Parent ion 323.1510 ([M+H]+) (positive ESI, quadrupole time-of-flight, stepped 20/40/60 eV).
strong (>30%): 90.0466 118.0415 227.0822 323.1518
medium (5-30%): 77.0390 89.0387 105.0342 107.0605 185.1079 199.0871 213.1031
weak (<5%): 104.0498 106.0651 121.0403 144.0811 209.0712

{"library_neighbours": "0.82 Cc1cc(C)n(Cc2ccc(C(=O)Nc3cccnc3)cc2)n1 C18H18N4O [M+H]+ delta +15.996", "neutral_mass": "322.1430", "formula": "C18H18N4O2", "precursor_ion": "C18H19N4O2+", "fragments": "227.0822 C13H11N2O2+; 199.0871 C12H11N2O+; 185.1079 C12H13N2+; 107.0605 C6H7N2+; 90.0466 C7H6+", "smiles": "n1cccc(O)c1NC(=O)c1ccc(Cn2nc(C)cc2C)cc1"}
